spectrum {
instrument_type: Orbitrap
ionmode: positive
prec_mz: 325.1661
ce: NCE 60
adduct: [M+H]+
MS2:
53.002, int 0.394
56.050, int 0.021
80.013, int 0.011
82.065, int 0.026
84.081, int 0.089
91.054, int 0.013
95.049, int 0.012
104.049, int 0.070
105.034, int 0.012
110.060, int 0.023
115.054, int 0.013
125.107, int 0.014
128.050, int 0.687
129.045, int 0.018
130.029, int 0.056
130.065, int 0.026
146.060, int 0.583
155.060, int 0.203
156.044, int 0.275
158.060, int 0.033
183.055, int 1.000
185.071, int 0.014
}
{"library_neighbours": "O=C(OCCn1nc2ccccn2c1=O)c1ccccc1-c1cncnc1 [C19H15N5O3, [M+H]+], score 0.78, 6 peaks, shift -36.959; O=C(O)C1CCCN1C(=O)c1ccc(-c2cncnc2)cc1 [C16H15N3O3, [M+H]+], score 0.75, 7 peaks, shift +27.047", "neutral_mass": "324.1586", "formula": "C18H20N4O2", "fragments": "183.055 C11H7N2O+, 155.060 C10H7N2+, 53.002 C3HO+", "diagnostic_ions": "84.081 = tetrahydropyridinium (piperidine type)", "smiles": "CNC(=O)C1CCCN(C(=O)c2cncnc2-c2ccccc2)C1"}
